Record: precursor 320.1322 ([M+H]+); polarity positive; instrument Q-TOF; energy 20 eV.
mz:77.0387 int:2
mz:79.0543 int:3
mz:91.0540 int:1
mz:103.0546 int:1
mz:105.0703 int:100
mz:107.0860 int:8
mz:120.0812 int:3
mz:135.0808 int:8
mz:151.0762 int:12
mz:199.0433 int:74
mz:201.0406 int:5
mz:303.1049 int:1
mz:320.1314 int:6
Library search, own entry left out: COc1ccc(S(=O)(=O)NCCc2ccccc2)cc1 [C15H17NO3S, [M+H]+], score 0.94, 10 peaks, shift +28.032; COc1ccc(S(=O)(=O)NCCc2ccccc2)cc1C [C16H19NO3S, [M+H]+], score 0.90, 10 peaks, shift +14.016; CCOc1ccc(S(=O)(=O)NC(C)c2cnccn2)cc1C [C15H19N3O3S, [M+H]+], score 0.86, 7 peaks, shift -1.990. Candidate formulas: C14H22FNO4S (-1.4 ppm), C17H21NO3S (+2.2 ppm), C11H24Cl2FN3O2 (+6.2 ppm), C10H21F3N3O3P (-7.3 ppm), C17H18FNO4 (+9.2 ppm); 42 CHNOPSFCl formulas within 10 ppm. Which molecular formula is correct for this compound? C17H21NO3S. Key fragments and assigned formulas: 199.0433 C9H11O3S+; 135.0808 C9H11O+; 105.0703 C8H9+. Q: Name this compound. 2-methoxy-4,5-dimethyl-N-(2-phenylethyl)benzene-1-sulfonamide. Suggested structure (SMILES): COc1cc(C)c(C)cc1S(=O)(=O)NCCc1ccccc1.
